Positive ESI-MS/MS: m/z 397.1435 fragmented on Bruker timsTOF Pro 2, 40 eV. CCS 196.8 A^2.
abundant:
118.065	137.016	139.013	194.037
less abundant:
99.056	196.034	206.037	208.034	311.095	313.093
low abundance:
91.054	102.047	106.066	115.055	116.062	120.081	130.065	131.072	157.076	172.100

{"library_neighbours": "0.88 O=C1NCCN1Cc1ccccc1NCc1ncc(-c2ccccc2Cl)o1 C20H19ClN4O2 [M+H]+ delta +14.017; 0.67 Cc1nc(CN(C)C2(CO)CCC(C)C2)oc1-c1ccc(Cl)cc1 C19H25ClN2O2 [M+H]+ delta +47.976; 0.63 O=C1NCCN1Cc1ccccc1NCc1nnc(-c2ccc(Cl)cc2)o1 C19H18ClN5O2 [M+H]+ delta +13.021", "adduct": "[M+H]+", "formula": "C21H21ClN4O2", "groups": "aniline nitrogen, urea, benzene ring, aryl chloride", "smiles": "Cc1nc(CNc2ccccc2CN2CCNC2=O)oc1-c1ccc(Cl)cc1"}
